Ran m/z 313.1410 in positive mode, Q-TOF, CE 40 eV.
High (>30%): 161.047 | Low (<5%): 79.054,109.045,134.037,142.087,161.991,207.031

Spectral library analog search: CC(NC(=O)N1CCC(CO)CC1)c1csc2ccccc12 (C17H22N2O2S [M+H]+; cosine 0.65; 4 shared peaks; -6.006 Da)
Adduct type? [M+H]+
What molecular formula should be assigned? C15H16N6O2
Which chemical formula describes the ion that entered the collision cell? C15H17N6O2+
Common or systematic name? (2S,3S)-2-(1-methyl-1H-pyrazol-4-yl)-N-{[1,2,4]triazolo[4,3-a]pyridin-6-yl}oxolane-3-carboxamide
Structure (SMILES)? n12cnnc1ccc(NC(=O)C1CCOC1c1cnn(C)c1)c2
